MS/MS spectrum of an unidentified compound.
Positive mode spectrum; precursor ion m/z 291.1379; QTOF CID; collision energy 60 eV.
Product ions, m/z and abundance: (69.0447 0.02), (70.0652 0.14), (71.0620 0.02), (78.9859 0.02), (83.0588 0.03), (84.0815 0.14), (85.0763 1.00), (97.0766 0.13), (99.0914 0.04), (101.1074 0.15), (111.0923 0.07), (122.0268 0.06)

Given [M+H]+, one obtains M = 291.1379 - 1.0073 = 290.1306 Da.
Against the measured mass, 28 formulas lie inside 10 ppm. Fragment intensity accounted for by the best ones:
C11H20FN4O2P -0.6 ppm, 100%
C10H16F2N6O2 +1.2 ppm, 99%
C12H22N2O4S +2.1 ppm, 100%
C13H15FN6O +5.1 ppm, 99%
C8H15F5N6 +9.6 ppm, 99%
The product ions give C12H22N2O4S and C11H20FN4O2P the same support; formula: C12H22N2O4S (+2.1 ppm, RDBE 3).
Fragment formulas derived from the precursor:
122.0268 C3H8NO2S+, loss of C9H15NO2
111.0923 C6H11N2+, loss of C6H12O4S
101.1074 C5H13N2+, loss of C7H10O4S
99.0914 C5H11N2+, loss of C7H12O4S
97.0766 C5H9N2+, loss of C7H14O4S
84.0815 C5H10N+, loss of C7H13NO4S
70.0652 C4H8N+, loss of C8H15NO4S
Substructure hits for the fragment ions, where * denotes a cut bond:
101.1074 *N1CCN(*)C(C)C1
99.0914 *N1CCN(*)C(C)C1
97.0766 *N1CCN(*)C(C)C1
Hence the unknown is CC1CN(C(=O)COCC2CC2)CCN1S(C)(=O)=O, corresponding to C12H22N2O4S.
Some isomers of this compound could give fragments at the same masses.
